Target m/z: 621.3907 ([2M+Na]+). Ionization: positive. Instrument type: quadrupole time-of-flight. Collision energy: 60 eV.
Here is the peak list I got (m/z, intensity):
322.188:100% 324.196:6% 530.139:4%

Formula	C18H25N3O
